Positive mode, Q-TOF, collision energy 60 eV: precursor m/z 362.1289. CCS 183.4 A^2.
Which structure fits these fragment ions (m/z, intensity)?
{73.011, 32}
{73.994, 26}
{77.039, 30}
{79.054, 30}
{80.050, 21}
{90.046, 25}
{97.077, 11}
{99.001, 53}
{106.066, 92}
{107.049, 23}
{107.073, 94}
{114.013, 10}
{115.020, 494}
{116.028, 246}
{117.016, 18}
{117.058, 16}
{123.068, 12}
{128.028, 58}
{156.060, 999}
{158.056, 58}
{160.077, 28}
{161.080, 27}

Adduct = [M+H]+
Formula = C16H19N5O3S
Name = N-(2-methyl-3-nitrophenyl)-3-{[5-methyl-4-(prop-2-en-1-yl)-4H-1,2,4-triazol-3-yl]sulfanyl}propanamide
Smiles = C=CCn1c(C)nnc1SCCC(=O)Nc1cccc([N+](=O)[O-])c1C
